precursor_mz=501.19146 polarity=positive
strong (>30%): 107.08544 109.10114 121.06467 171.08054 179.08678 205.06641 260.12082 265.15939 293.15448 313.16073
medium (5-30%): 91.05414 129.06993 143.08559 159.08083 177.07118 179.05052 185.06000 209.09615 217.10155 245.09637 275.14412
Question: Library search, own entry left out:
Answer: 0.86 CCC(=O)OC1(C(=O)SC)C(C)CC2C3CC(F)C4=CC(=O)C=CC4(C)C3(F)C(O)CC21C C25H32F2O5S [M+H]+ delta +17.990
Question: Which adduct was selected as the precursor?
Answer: [M+H]+
Question: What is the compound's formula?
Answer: C25H31F3O5S
Question: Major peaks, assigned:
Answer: 313.16073 C17H23F2O3+; 265.15939 C16H22FO2+; 205.06641 C12H10FO2+; 121.06467 C8H9O+; 109.10114 C8H13+
Question: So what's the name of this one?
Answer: Fluticasone propionate
Question: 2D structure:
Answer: CCC(=O)OC1(C(=O)SCF)C(C)CC2C3CC(F)C4=CC(=O)C=CC4(C)C3(F)C(O)CC21C
Question: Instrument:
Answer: Orbitrap ID-X, MSn scans merged into one pseudo-MS2
Question: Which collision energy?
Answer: stepped or merged NCE 15/20/40/60
